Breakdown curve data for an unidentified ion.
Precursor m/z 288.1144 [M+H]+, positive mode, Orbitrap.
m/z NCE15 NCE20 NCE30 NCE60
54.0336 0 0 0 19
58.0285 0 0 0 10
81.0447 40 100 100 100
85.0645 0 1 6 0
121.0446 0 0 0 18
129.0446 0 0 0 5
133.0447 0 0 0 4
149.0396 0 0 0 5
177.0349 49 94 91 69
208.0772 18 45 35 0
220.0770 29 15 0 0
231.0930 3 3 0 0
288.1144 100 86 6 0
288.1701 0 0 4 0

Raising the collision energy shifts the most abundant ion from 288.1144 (C15H15FN3O2+) to 81.0447 (C4H5N2+).
formula	C15H14FN3O2
smiles	Cc1c(C(=O)N(C)Cc2cn[nH]c2)oc2ccc(F)cc12
